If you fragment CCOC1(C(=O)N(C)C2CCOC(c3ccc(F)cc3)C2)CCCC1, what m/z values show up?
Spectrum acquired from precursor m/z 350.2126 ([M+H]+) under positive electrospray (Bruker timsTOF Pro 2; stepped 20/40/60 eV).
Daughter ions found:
- 135.0614 (1.00) [C9H8F+]
- 113.0970 (0.50) [C7H13O+]
- 85.0658 (0.32) [C5H9O+]
- 88.0766 (0.30) [C4H10NO+]
- 146.0536 (0.25) [C10H7F+]
- 350.2135 (0.20) [C20H29FNO3+]
- 161.0771 (0.20) [C11H10F+]
- 109.0457 (0.13) [C7H6F+]
- 133.0459 (0.11) [C9H6F+]
- 126.0923 (0.11) [C7H12NO+]
- 115.0553 (0.10)
- 179.0875 (0.08) [C11H12FO+]
- 228.1600 (0.08) [C12H22NO3+]
- 154.1237 (0.07) [C9H16NO+]
- 172.1339 (0.05) [C9H18NO2+]
- 70.0663 (0.04) [C4H8N+]
CCS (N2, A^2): 185.2
